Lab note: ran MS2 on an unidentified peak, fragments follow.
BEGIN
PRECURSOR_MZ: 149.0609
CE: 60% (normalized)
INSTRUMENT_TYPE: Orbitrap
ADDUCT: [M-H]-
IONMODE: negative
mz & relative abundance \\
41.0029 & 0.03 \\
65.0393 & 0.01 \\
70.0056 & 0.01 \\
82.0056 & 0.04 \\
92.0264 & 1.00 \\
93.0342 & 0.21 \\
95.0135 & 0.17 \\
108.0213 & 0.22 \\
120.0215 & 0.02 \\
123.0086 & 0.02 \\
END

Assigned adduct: [M-H]-. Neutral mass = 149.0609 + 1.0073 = 150.0682 Da.
No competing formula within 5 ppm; C9H10O2 fits at +0.6 ppm with RDBE 5.
Subformula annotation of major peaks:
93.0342 C6H5O-, loss of C3H4O
92.0264 C6H4O-, loss of C3H5O
Fragments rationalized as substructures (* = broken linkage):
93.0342 *c1ccc(O)cc1
92.0264 *c1ccc(O)cc1
Identification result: 4'-Hydroxypropiophenone (C9H10O2) with SMILES C(C)C(=O)c1ccc(O)cc1.
